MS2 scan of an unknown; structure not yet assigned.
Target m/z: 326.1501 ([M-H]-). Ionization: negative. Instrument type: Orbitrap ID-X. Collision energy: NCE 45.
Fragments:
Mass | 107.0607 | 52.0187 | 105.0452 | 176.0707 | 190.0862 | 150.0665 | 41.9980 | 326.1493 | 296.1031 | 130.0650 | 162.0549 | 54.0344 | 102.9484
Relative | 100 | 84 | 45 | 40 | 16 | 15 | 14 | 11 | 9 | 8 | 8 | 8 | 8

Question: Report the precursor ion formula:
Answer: C18H20N3O3-
Question: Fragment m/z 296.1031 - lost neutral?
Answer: C2H6
Question: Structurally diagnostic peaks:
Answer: 41.9980 = cyanate
Question: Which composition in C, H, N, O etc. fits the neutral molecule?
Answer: C18H21N3O3
Question: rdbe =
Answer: 10
Question: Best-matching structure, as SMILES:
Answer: C1CCc2c(C(=O)NC3CCc4cc(OC)c(OC)cc43)n[nH]c21
